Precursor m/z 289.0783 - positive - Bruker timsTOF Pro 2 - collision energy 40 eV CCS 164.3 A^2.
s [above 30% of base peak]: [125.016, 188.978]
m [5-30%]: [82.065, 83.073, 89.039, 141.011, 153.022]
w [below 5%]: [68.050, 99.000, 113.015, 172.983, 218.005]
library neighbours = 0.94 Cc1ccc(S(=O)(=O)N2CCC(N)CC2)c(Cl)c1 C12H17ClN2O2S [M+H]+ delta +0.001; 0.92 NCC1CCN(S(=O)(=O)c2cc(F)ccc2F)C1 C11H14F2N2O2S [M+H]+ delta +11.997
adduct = [M+H]+
candidate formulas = C9H12N4O7 (+1.5 ppm), C12H17ClN2O2S (+3.8 ppm), C14H18Cl2O2 (+9.2 ppm); 53 CHNOPSFCl formulas within 10 ppm
formula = C12H17ClN2O2S
fragments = 188.978 C7H6ClO2S+, 125.016 C7H6Cl+, 82.065 C5H8N+
groups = primary amine; sulfonamide; benzene ring; pyrrolidine; aryl chloride
smiles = Cc1ccc(S(=O)(=O)N2CCC(CN)C2)c(Cl)c1
